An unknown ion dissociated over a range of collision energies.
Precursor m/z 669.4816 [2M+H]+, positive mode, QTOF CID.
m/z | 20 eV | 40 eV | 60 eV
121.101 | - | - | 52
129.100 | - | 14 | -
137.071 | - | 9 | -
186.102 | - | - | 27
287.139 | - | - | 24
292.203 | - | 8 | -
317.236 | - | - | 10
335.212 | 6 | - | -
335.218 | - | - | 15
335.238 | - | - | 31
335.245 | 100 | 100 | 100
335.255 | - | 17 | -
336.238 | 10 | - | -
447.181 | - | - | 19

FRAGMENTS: 335.245 C18H31N4O2+, 317.236 C18H29N4O+, 186.102 C11H12N3+, 121.101 C9H13+
FORMULA: C18H30N4O2
SMILES: CC(C)C1N(C)CC12CC(O)C(NC(=O)CCc1ccn(C)n1)C2
